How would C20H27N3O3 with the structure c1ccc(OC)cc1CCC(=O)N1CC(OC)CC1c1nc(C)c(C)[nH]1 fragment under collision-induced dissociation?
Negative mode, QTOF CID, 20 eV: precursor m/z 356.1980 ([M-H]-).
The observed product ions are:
strong, over 30%: 324.1727 [C19H22N3O2-]
medium, 5 to 30%: 133.0770 [C8H9N2-] 162.1044 [C9H12N3-] 178.0878 [C10H12NO2-] 194.1301 [C10H16N3O-] 356.1991 [C20H26N3O3-]
weak, up to 5%: 135.0943 [C8H11N2-]
Collision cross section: 198.9
